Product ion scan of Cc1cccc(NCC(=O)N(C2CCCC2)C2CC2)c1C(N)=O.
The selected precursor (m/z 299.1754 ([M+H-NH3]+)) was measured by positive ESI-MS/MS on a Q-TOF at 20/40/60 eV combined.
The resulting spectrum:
big peaks [> 30 %] | 146.061 168.081
mid-size peaks [5–30 %] | 91.054 117.057 136.112 148.076 158.097 186.092 188.108 253.172 271.181 299.176
